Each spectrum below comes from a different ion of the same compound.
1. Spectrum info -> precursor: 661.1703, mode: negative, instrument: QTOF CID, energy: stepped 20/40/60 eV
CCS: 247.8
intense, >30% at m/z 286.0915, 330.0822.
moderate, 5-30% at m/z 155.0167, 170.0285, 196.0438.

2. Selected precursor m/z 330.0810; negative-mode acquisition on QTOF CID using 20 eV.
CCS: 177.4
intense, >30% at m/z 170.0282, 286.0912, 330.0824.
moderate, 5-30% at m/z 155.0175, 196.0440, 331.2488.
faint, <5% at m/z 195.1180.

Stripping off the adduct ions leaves 331.0888 from 661.1703 as [2M-H]-, 331.0883 from 330.0810 as [M-H]-.
Question: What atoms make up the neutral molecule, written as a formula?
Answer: C17H17NO4S
Question: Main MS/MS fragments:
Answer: from the [M-H]- precursor, 286.0912 C16H16NO2S-; 196.0440 C9H10NO2S-; 170.0282 C7H8NO2S-; 155.0175 C7H7O2S-
Question: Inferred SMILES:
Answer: Cc1ccc(S(=O)(=O)NCC2Cc3ccccc32)cc1C(=O)O
Question: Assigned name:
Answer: 5-[({bicyclo[4.2.0]octa-1,3,5-trien-7-yl}methyl)sulfamoyl]-2-methylbenzoic acid
